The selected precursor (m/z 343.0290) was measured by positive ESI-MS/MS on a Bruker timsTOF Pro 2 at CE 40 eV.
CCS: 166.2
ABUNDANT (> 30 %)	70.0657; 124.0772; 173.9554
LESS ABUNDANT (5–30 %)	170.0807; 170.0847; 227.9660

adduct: [M+H]+
neutral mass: 342.0215
precursor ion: C13H16BrN2O4+
diagnostic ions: 70.0657 = pyrrolinium (proline/pyrrolidine immonium)
formula: C13H15BrN2O4
smiles: O=C(O)C1CCCN1C(=O)CCn1cc(Br)ccc1=O
